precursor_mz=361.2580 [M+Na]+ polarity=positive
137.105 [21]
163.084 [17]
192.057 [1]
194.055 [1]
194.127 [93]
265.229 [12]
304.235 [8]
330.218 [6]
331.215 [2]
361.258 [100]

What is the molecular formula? C18H34N4O2. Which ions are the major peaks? 304.235 C16H31N3NaO+; 265.229 C16H29N2O+; 194.127 C8H17N3NaO+; 163.084 C7H12N2NaO+; 137.105 C6H14N2Na+. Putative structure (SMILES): CCC1CCCCC1CNC(=O)N1CCCCC1CNC(=O)NC. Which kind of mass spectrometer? Bruker timsTOF Pro 2. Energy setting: 40 eV. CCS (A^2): 197.5.
